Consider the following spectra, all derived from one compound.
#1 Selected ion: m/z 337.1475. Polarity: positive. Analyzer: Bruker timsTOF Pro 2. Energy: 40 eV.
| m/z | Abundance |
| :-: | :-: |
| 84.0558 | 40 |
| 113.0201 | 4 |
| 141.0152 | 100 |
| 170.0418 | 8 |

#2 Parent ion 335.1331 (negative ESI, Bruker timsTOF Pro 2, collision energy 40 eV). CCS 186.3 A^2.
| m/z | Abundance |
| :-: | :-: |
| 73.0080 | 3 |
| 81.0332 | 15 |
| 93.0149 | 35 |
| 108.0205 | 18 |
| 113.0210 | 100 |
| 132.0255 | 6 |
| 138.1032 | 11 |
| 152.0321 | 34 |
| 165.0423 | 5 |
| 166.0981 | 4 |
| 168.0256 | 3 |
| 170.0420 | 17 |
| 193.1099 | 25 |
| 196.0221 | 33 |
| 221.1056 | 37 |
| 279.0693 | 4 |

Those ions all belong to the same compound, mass 336.1402 from 337.1475 as [M+H]+, 336.1404 from 335.1331 as [M-H]-.
{"formula": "C16H18F2N4O2", "fragments": "from the [M-H]- precursor, 221.1056 C10H13N4O2-, 196.0221 C9H4F2NO2-, 152.0321 C8H4F2N-, 113.0210 C6H3F2-, 93.0149 C6H2F-", "smiles": "CC(C)(C)n1cc(NC(=O)CNC(=O)c2cc(F)cc(F)c2)cn1"}
